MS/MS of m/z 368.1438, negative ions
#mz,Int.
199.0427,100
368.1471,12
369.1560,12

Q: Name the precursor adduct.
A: [M-H]-
Q: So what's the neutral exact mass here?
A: 369.1511
Q: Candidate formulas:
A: C20H23N3O2S (-0.1 ppm), C19H25ClFNO3 (+1.0 ppm), C13H28N3O5PS (+6.4 ppm); 73 CHNOPSFCl formulas within 10 ppm
Q: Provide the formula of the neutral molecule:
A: C20H23N3O2S
Q: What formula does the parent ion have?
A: C20H22N3O2S-
Q: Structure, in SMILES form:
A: C1(Cn2c(SCCCc3cccc4ccccc34)n[nH]c2=O)CCCO1
Q: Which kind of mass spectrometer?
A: Bruker timsTOF Pro 2
Q: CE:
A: 20/40/60 eV combined
Q: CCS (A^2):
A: 202.8
